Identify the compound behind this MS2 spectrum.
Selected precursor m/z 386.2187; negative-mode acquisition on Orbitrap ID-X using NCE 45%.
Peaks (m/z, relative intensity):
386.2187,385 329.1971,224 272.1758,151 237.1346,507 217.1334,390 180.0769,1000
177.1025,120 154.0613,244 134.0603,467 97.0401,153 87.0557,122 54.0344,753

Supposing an [M-H]- ion, M works out to 386.2187 + 1.0073 = 387.2260 Da.
Even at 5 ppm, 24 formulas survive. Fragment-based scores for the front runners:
C14H30N9O2P -0.1 ppm, 100%
C15H30ClN9O -0.5 ppm, 70%
C20H29N5O3 -2.7 ppm, 100%
Candidate C20H29N5O3 preferred (-2.7 ppm, RDBE 9); candidates such as C14H30N9O2P achieve the same coverage only with more heteroatom kinds.
Diagnostic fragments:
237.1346 C11H17N4O2-, loss of C9H11NO
217.1334 C13H17N2O-, loss of C7H11N3O2
180.0769 C8H10N3O2-, loss of C12H18N2O
177.1025 C10H13N2O-, loss of C10H15N3O2
154.0613 C6H8N3O2-, loss of C14H20N2O
134.0603 C8H8NO-, loss of C12H20N4O2
97.0401 C4H5N2O-, loss of C16H23N3O2
54.0344 C3H4N-, loss of C17H24N4O3
Annotated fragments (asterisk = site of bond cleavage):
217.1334 *CCN1CCN(c2ccccc2OC)CC1
180.0769 *CCNc1cc(=O)n(C)c(=O)n1C
177.1025 *Oc1ccccc1N1CCN(*)CC1
154.0613 *Nc1cc(=O)n(C)c(=O)n1C
We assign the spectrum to urapidil, formula C20H29N5O3, SMILES COc1ccccc1N1CCN(CCCNc2cc(=O)n(C)c(=O)n2C)CC1.
